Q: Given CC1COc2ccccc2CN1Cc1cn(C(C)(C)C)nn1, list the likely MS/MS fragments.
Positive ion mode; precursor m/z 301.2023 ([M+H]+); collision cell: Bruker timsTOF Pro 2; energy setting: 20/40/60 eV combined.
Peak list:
91.055 [15%]
94.066 [19%]
110.097 [10%]
139.099 [7%]
147.081 [7%]
160.077 [6%]
176.108 [36%]
200.108 [7%]
217.134 [34%]
245.141 [83%]
273.197 [8%]
301.203 [100%]
